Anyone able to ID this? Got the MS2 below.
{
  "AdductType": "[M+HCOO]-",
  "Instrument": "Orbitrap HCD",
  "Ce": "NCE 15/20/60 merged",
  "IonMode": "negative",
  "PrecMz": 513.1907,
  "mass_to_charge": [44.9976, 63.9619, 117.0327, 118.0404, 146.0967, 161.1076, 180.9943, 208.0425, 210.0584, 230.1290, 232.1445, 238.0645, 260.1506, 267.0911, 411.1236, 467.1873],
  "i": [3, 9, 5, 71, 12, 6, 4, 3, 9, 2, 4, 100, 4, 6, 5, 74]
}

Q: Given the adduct [M+HCOO]-, what is the neutral mass? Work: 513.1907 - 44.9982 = 468.1925 Da.
Mass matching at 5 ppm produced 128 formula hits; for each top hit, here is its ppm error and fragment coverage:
C23H31ClF2N4S -0.2 ppm, 74%
C16H33N6O6PS +1.1 ppm, 75%
C18H28F4N6O2S -1.2 ppm, 75%
C21H27F3N6OS +1.2 ppm, 76%
C23H28N6O3S -4.0 ppm, 76%
Result: C23H28N6O3S (-4.0 ppm, RDBE 13). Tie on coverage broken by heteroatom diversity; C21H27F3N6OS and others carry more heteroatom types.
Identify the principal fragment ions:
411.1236 C19H19N6O3S-, loss of C5H10O2
267.0911 C11H15N4O2S-, loss of C13H14N2O3
238.0645 C10H12N3O2S-, loss of C14H17N3O3
161.1076 C10H13N2-, loss of C14H16N4O5S
146.0967 C10H12N-, loss of C14H17N5O5S
118.0404 C6H4N3-, loss of C18H25N3O5S
63.9619 O2S-, loss of C24H29N6O3
We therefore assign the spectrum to CCC(C)n1nnc2cc(S(=O)(=O)N(C)CC(=O)NCCc3c[nH]c4ccccc34)ccc21, a compound of formula C23H28N6O3S.
